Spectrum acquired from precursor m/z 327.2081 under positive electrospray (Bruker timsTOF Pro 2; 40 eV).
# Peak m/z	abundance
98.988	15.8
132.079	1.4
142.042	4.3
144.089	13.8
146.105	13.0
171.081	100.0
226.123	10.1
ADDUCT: [M+H-NH3]+
NEUTRAL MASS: 343.2260
FORMULA: C20H29N3O2
FRAGMENTS: 226.123 C15H16NO+; 171.081 C12H11O+; 144.089 C6H12N2O2+; 142.042 C10H6O+
GROUPS: amide, primary amine, secondary amine, benzene ring, morpholine
NAME: 1-(7-{6,6-dimethyl-5-oxa-2,8-diazaspiro[3.5]nonane-8-carbonyl}-1,2,3,4-tetrahydronaphthalen-1-yl)methanamine
SMILES: CC1(C)CN(C(=O)c2ccc3c(c2)C(CN)CCC3)CC2(CNC2)O1
